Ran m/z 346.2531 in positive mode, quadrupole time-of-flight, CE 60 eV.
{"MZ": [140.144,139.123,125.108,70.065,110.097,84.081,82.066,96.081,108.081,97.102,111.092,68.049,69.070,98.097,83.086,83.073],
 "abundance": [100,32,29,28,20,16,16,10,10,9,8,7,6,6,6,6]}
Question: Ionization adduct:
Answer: [M+H]+
Question: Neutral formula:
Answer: C17H35N3O2S
Question: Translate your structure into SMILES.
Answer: CCS(=O)(=O)N(C)C1CCN(CCN2CC(C)CC(C)C2)CC1
